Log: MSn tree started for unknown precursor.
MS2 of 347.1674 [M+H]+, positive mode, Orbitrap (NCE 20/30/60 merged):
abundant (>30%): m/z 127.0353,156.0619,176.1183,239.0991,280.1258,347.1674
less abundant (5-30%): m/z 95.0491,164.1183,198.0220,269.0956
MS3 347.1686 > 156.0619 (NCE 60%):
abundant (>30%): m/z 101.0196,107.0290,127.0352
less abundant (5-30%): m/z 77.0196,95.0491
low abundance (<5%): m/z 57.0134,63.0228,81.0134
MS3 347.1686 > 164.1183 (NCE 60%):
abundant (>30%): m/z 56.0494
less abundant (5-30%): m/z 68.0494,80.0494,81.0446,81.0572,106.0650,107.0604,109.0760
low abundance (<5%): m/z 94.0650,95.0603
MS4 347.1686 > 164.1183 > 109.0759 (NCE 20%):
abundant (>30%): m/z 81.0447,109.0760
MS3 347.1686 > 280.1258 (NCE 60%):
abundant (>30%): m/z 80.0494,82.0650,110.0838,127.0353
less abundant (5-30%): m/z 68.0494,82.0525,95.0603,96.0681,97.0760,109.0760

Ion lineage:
C18H21F2N4O+ -(C10H13N3O)-> C8H8F2N+
C18H21F2N4O+ -(C9H7F2NO)-> C9H14N3+ -(C3H5N)-> C6H9N2+
Formula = C18H20F2N4O
Smiles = O=C(CN1CCn2nc(C3CC3)cc2C1)NCc1cc(F)cc(F)c1
